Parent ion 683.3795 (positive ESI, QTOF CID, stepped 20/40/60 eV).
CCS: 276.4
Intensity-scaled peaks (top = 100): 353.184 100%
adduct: [2M+Na]+
neutral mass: 330.1943
formula: C19H26N2O3
fragments: 353.184 C19H26N2NaO3+
